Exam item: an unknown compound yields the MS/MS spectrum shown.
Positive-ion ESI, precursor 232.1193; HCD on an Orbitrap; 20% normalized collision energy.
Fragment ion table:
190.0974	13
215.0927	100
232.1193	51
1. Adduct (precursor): [M+H]+
2. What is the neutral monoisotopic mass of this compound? 231.1120
3. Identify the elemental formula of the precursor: C11H14N5O+
4. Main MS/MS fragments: 215.0927 C11H11N4O+
5. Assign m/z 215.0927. C11H11N4O+
6. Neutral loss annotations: H3N (ammonia) to 215.0927
7. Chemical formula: C11H13N5O
8. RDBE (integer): 8
9. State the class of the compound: Organoheterocyclic compounds > Diazanaphthalenes > Benzodiazines
10. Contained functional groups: methoxy; guanidine; benzene ring; pyrimidine
11. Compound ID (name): MPO-IN-28
12. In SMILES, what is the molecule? COc1ccc2c(C)nc(N=C(N)N)nc2c1
